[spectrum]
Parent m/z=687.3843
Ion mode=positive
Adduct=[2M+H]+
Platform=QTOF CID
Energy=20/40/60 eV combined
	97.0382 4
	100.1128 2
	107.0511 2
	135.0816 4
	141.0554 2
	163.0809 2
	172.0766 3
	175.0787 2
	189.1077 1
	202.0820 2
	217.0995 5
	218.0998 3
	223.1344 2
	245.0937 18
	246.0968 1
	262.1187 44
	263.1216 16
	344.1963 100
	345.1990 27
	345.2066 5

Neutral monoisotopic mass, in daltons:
343.1896
Top-ranked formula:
C19H25N3O3
Assign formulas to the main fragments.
344.1963 C19H26N3O3+; 262.1187 C13H16N3O3+; 245.0937 C13H13N2O3+; 135.0816 C9H11O+; 97.0382 C4H5N2O+
SMILES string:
CCc1ccccc1OCc1nc(CC(=O)NC2CCCCC2)no1
